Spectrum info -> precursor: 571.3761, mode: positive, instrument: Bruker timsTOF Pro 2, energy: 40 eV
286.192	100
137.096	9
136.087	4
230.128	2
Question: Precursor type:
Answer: [2M+H]+
Question: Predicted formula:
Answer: C17H23N3O
Question: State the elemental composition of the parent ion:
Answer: C34H47N6O2+
Question: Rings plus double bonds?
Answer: 8
Question: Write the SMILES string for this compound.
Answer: n1nc(COc2ccc(C(C)(C)C)cc2)n2c1CCCC2
